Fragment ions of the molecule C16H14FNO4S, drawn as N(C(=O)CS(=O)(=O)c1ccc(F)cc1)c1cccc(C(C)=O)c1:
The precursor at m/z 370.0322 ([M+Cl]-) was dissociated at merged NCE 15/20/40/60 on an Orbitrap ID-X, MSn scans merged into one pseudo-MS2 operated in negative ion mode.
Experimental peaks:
strong (>30%): 334.0545 [C16H13FNO4S-] 198.9868 [C8H4FO3S-] 173.0074 [C7H6FO2S-] 78.9858 [CH3O2S-] 63.9623 [O2S-]
medium (5-30%): 151.0200 134.0611 [C8H8NO-] 111.0252 60.9753 [CHOS-]
weak (<5%): 157.9842 135.0252 125.9946 [C6H3FS-] 118.9540 109.0459 103.9574 [C2O3S-] 59.9674 [COS-]
